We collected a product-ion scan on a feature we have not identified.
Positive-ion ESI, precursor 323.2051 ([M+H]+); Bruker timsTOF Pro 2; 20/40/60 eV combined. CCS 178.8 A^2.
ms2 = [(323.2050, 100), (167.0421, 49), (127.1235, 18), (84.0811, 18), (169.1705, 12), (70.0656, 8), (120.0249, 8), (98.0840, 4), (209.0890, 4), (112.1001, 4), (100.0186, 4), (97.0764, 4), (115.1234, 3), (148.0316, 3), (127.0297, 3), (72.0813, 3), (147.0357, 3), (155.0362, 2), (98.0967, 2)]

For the [M+H]+ case the neutral comes to 323.2051 - 1.0073 = 322.1978 Da.
19 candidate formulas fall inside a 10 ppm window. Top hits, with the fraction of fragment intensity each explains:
C12H30N6S2 +1.5 ppm, 85%
C17H24F2N4 +2.9 ppm, 97%
C11H26N6O5 +4.2 ppm, 85%
C14H31ClN4S +6.3 ppm, 53%
Alternative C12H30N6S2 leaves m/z 120.0249 unexplained; C17H24F2N4 annotates it as C7H3FN+.
Of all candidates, C17H24F2N4 explains the product ions best (+2.9 ppm, RDBE 7).
Here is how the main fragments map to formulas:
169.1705 C10H21N2+, loss of C7H4F2N2
167.0421 C8H5F2N2+, loss of C9H20N2
127.1235 C7H15N2+, loss of C10H10F2N2
120.0249 C7H3FN+, loss of C10H22FN3
98.0840 C5H10N2+, loss of C12H15F2N2
84.0811 C5H10N+, loss of C12H15F2N3
70.0656 C4H8N+, loss of C13H17F2N3
Interpreted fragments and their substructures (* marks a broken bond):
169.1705 *CC(C)CN1CCN(CC)CC1
167.0421 *CNc1c(F)cc(C#N)cc1F
127.1235 *CN1CCN(CC)CC1
The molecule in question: 4-({2-[(4-ethylpiperazin-1-yl)methyl]propyl}amino)-3,5-difluorobenzonitrile (C17H24F2N4), SMILES CCN1CCN(CC(C)CNc2c(F)cc(C#N)cc2F)CC1.
